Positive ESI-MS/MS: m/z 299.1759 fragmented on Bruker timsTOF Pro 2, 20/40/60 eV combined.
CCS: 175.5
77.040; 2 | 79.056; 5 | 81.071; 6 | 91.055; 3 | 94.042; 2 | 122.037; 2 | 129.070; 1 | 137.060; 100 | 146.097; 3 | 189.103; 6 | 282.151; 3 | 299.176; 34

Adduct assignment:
[M+H]+
State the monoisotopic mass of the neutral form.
298.1681
Elemental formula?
C18H22N2O2
In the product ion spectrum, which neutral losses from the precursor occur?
H3N (ammonia) to 282.151
Detected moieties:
amide, primary amine, benzene ring, pyrrolidine, furan
Can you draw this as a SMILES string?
CCc1oc(C(=O)N2CC(N)C(c3ccccc3)C2)cc1C
